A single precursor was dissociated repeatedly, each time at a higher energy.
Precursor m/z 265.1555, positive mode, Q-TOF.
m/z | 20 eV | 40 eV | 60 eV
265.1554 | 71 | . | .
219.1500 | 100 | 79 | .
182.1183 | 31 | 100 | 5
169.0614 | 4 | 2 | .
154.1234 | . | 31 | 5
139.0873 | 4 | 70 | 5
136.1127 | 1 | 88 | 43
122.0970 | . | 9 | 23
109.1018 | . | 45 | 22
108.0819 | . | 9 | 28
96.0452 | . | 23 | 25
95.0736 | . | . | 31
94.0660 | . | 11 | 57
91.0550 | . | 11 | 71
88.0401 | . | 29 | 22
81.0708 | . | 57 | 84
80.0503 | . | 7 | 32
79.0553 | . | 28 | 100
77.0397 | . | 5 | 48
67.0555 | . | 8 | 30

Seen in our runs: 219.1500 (C13H19N2O+) tops the low-energy scan, 79.0553 (C6H7+) tops the high-energy scan.
Question: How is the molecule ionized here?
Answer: [M+H]+
Question: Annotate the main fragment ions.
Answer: 219.1500 C13H19N2O+, 182.1183 C10H16NO2+, 154.1234 C9H16NO+, 139.0873 C7H11N2O+, 136.1127 C9H14N+, 122.0970 C8H12N+, 109.1018 C8H13+, 108.0819 C7H10N+
Question: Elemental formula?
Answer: C14H20N2O3
Question: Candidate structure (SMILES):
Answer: Cc1cc(CN2C(C(=O)O)CC3CCCCC32)no1
